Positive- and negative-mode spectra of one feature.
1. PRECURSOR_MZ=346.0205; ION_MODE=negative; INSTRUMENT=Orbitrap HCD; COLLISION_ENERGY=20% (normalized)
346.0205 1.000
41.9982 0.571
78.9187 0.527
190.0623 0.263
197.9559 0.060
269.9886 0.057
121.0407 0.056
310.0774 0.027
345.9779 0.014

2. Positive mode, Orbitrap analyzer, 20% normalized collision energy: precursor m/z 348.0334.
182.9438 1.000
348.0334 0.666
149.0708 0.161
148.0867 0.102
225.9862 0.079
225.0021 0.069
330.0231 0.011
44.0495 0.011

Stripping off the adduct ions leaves 347.0278 from 346.0205 as [M-H]-, 347.0261 from 348.0334 as [M+H]+.
Neutral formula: C15H14BrN3O2
Which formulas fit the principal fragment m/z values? from the [M-H]- precursor, 197.9559 C7H5BrNO-; 190.0623 C9H8N3O2-; 121.0407 C6H5N2O-; 78.9187 Br-; 41.9982 CNO-
Elucidated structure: C(=O)(NCCNC(=O)c1ccccc1Br)c1ccncc1
Putative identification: N-{2-[(2-bromobenzoyl)amino]ethyl}isonicotinamide
